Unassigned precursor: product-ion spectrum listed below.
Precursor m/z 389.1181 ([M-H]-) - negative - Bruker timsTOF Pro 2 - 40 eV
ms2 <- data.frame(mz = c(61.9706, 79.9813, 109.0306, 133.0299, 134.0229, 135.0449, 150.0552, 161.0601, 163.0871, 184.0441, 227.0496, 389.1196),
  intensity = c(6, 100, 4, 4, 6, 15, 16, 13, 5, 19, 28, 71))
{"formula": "C19H22N2O5S", "smiles": "Cc1cc(C(=O)NC(C)c2ccc3c(c2)OCCO3)cc(S(N)(=O)=O)c1C"}
